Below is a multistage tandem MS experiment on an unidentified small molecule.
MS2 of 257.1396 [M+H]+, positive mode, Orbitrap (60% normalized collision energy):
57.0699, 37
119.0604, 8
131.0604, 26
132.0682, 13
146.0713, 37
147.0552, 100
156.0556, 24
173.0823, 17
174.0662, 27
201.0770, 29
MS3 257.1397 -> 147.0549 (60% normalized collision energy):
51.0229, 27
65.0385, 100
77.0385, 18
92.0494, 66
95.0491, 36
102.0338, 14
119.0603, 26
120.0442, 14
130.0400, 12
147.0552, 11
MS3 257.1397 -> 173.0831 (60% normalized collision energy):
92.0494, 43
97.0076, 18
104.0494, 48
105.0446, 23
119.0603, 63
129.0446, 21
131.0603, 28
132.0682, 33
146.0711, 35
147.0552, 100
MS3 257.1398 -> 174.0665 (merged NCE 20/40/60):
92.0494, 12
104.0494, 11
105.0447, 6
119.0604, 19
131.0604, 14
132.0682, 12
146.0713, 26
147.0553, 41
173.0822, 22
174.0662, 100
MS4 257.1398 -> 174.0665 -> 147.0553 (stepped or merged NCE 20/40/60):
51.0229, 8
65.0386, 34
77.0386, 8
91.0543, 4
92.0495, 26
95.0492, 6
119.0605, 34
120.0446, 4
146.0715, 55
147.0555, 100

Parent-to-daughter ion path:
C14H17N4O+ -(C5H8O)-> C9H9N4+
{"formula": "C14H16N4O", "smiles": "CC(C)(C)n1cc(-c2cccc3[nH]c(=O)[nH]c23)cn1", "name": "4-(1-tert-butyl-1H-pyrazol-4-yl)-2,3-dihydro-1H-1,3-benzodiazol-2-one"}
